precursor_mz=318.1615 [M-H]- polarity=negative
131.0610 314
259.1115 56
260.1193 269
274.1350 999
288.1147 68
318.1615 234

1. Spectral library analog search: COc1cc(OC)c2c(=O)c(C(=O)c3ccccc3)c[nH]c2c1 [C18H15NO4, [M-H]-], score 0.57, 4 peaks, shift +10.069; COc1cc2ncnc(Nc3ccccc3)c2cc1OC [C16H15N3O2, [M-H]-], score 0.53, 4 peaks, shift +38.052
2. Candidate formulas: C12H23ClFN7 (+0.1 ppm), C20H21N3O (+1.0 ppm), C8H24F2N7O2P (-2.9 ppm), C12H25N5O3S (+3.0 ppm), C19H26ClNO (-4.7 ppm); 12 CHNOPSFCl formulas within 5 ppm
3. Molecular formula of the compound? C20H21N3O
4. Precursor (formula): C20H20N3O-
5. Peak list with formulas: 288.1147 C18H14N3O-; 274.1350 C18H16N3-; 260.1193 C17H14N3-; 131.0610 C8H7N2-
6. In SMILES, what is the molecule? Cc1[nH]c2ccccc2c1Cc1nc2ccccc2n1CC(C)O
7. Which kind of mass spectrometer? Orbitrap ID-X
8. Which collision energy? NCE 30
